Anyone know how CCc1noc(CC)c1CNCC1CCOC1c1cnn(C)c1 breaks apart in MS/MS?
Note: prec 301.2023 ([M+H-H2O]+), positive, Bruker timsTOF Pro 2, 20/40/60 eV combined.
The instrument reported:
abundant (above 30% of base peak): m/z 94.0657 [C6H8N+] 166.1345 [C9H16N3+] 234.1603 301.2023 [C17H25N4O+]
less abundant (5-30%): m/z 70.0654 [C4H8N+] 95.0619 [C5H7N2+] 97.0767 [C5H9N2+] 136.0786 137.1080 [C8H13N2+] 149.1081 [C9H13N2+] 175.0869 [C10H11N2O+] 192.1136 [C10H14N3O+]
